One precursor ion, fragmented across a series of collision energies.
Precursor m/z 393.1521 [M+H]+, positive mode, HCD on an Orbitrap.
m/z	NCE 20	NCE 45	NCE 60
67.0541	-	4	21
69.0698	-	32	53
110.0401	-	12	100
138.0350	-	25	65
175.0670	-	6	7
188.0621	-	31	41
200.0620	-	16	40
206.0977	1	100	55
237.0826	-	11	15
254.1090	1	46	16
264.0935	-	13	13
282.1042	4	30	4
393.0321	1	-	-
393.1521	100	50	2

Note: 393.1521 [C22H19F2N4O+] is the top peak at low CE, replaced by 110.0401 [C6H5FN+] once the energy is high.
FRAGMENTS: 282.1042 C16H13FN3O+, 264.0935 C16H11FN3+, 254.1090 C15H13FN3+, 237.0826 C15H10FN2+, 206.0977 C12H13FNO+, 200.0620 C11H7FN3+, 188.0621 C10H7FN3+, 138.0350 C7H5FNO+
FORMULA: C22H18F2N4O
SMILES: N#Cc1cnc2ccc(F)cc2c1N1CCC(C(=O)Nc2ccc(F)cc2)CC1
